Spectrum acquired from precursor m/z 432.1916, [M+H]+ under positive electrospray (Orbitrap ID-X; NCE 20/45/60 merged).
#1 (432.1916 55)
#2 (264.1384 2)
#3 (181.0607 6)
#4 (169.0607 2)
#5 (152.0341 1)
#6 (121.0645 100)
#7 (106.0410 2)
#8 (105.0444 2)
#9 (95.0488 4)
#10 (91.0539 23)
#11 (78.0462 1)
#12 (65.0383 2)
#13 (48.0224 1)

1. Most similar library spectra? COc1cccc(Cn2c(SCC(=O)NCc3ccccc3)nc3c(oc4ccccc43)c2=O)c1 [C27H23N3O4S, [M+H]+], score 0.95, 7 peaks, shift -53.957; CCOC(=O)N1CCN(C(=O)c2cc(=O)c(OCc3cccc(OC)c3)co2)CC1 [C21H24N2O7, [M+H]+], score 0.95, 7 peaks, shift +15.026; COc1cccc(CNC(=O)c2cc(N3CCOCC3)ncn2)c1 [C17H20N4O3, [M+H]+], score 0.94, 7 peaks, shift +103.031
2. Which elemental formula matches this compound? C25H25N3O4
3. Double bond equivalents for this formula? 15
4. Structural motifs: amide, methoxy, benzene ring, pyridine, indole
5. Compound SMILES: COc1cccc(COc2cn(C)c(C(=O)NCCc3c[nH]c4ccccc34)cc2=O)c1
